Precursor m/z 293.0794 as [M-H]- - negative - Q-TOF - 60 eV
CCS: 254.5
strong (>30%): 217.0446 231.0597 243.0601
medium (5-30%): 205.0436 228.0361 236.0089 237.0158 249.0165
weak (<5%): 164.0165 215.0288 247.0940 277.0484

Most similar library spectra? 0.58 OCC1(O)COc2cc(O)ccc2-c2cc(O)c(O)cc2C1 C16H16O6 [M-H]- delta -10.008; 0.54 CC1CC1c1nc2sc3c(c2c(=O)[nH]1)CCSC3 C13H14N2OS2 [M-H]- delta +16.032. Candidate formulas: C14H18N2OS2 (+2.1 ppm), C12H23O2PS2 (-3.5 ppm), C6H17ClF2N6OS (+8.7 ppm), C12H9F3N6 (+8.8 ppm); 52 CHNOPSFCl formulas within 10 ppm. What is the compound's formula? C14H18N2OS2. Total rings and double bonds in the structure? 7. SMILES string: CC(C)(C)c1cc2c(=O)[nH]c(C3CCCS3)nc2s1. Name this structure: 6-tert-butyl-2-(thiolan-2-yl)-3H,4H-thieno[2,3-d]pyrimidin-4-one.
